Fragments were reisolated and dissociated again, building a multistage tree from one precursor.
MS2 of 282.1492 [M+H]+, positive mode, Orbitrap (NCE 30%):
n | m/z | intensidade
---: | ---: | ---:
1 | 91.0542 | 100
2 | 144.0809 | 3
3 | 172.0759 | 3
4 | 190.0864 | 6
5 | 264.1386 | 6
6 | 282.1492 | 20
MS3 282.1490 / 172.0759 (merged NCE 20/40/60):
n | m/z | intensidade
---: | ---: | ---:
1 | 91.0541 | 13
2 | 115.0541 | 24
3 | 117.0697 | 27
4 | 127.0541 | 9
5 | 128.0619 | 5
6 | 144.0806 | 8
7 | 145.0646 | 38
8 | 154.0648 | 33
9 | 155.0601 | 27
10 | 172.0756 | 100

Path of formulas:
C18H20NO2+, minus C7H10O gives C11H10NO+
- What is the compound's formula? C18H19NO2
- Resolved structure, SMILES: O=C(O)C1CN(Cc2ccccc2)CC1c1ccccc1
